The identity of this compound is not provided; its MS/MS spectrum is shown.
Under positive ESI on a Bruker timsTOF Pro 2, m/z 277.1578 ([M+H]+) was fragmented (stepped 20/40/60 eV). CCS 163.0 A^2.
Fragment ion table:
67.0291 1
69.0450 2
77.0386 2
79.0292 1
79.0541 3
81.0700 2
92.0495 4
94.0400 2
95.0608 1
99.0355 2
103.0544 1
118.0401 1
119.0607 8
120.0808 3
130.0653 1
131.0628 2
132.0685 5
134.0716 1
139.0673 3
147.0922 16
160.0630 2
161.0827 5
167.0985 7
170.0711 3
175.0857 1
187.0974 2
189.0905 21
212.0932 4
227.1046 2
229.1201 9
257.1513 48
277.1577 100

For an [M+H]+ ion, the uncharged species has mass 277.1578 - 1.0073 = 276.1505 Da.
Tolerance 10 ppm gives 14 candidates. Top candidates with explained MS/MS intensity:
C10H18F2N6O -1.8 ppm, 71%
C13H17FN6 +2.4 ppm, 83%
C12H21FN2O4 +7.2 ppm, 44%
Most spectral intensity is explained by C13H17FN6; it sits at +2.4 ppm with RDBE 8.
Annotated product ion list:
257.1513 C13H17N6+, loss of hydrogen fluoride (FH)
229.1201 C11H13N6+, loss of C2H5F
212.0932 C11H10N5+, loss of C2H8FN
189.0905 C8H9N6+, loss of C5H9F
161.0827 C8H9N4+, loss of C5H9FN2
Fragments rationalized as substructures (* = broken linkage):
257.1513 *C1(C)CCCN(c2cc(-n3cccn3)nc(N)n2)C1
229.1201 *CCCN(C*)c1cc(-n2cccn2)nc(N)n1
This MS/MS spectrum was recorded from CC1(F)CCCN(c2cc(-n3cccn3)nc(N)n2)C1, which has the formula C13H17FN6.
